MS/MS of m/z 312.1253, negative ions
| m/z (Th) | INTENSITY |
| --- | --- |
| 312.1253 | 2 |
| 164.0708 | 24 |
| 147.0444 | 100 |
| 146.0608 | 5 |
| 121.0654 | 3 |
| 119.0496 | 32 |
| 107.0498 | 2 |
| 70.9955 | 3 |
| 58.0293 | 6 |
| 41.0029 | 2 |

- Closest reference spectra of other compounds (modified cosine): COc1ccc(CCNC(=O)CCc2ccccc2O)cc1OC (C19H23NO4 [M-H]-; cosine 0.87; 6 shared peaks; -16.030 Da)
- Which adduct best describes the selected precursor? [M-H]-
- What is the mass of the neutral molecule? 313.1314
- Formula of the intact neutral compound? C18H19NO4
- formula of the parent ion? C18H18NO4-
- Annotate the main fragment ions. 164.0708 C9H10NO2-, 147.0444 C9H7O2-, 119.0496 C8H7O-
- SMILES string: O=C(NCCc1ccc2c(c1)OCO2)c1ccccc1CCO
- Instrument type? Orbitrap ID-X
- Collision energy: NCE 45
